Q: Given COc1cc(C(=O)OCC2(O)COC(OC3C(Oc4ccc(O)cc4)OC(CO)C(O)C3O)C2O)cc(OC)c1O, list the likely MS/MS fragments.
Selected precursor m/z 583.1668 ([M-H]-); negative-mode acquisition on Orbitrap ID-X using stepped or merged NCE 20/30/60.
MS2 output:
+++ (> 30 %): 197.0450 [C9H9O5-]; 121.0294 [C7H5O2-]
++ (5–30 %): 153.0556 [C8H9O3-]; 137.0242 [C7H5O3-]; 93.0344 [C6H5O-]
+ (≤ 5 %): 138.0322 [C7H6O3-]; 182.0221 [C8H6O5-]; 106.0058 [C6H2O2-]; 89.0029 [C6HO-]
